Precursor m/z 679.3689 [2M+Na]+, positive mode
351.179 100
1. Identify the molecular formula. C18H24N4O2
2. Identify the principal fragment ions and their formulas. 351.179 C18H24N4NaO2+
3. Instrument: Bruker timsTOF Pro 2
4. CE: 40 eV
5. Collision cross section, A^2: 276.6
